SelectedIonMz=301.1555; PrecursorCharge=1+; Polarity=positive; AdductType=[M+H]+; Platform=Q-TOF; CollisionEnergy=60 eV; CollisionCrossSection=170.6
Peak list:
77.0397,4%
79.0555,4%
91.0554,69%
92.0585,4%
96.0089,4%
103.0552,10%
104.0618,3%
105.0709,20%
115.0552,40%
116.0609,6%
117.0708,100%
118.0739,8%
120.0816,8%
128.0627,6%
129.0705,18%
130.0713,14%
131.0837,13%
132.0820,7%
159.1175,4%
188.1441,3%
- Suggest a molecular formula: C17H20N2O3
- Give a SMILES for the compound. C1C(c2ccccc2)CC(C)(C)N1Cc1nc(C(=O)O)co1
